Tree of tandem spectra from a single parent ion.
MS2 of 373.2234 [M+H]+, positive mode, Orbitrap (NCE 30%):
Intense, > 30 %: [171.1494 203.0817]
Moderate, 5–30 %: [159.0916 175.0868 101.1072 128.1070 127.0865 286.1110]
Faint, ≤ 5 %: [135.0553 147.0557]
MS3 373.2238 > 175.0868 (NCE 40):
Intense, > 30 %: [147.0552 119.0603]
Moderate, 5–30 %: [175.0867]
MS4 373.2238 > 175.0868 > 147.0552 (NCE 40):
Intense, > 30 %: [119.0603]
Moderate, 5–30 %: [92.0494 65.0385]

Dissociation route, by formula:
C20H29N4O3+ -(C10H18N2O2)-> C10H11N2O+ -(C2H4)-> C8H7N2O+
formula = C20H28N4O3
smiles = O=C1CCCN1c1ccccc1NC(=O)N1CCCN(C(=O)C(C)C)CC1
